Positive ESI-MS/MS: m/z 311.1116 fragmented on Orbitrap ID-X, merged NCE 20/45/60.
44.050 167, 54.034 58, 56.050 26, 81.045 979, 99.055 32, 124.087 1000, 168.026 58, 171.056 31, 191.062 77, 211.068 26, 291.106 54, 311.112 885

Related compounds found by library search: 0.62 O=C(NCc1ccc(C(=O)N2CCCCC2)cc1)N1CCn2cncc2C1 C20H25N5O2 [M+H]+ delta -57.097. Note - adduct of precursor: [M+H]+. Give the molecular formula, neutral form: C14H13F3N4O. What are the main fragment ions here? 124.087 C6H10N3+, 81.045 C4H5N2+, 44.050 C2H6N+. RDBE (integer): 9. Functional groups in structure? urea; benzene ring; imidazole; trifluoromethyl. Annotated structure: O=C(Nc1ccccc1C(F)(F)F)N1CCn2cncc2C1.
